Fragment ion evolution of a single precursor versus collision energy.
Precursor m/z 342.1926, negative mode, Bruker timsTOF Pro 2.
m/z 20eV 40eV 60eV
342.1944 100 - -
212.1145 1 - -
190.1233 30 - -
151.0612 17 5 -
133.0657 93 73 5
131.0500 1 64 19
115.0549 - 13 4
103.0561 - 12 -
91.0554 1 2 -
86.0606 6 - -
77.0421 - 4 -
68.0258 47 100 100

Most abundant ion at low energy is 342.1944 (C18H24N5O2-); at high energy it is 68.0258 (C2H2N3-).
Question: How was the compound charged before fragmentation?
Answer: [M-H]-
Question: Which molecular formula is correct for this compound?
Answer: C18H25N5O2
Question: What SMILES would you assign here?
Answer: n1(CC(C)NC(=O)N2CCOC(CCc3ccccc3)C2)cncn1
Question: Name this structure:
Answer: 2-(2-phenylethyl)-N-[1-(1H-1,2,4-triazol-1-yl)propan-2-yl]morpholine-4-carboxamide
